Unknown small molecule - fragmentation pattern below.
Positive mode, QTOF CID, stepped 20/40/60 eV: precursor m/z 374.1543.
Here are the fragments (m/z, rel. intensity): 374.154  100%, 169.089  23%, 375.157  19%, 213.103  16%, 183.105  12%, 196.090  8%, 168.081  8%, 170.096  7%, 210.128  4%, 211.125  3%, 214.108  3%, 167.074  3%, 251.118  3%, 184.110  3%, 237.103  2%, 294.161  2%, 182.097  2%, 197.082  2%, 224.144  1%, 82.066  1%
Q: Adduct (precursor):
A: [M+H]+
Q: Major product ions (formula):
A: 213.103 C13H13N2O+, 168.081 C12H10N+
Q: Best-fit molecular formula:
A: C19H23N3O3S
Q: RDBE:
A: 10
Q: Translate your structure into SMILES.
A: CS(=O)(=O)N1CCC(NC(=O)c2cc(C3CC3)nc3ccccc23)CC1
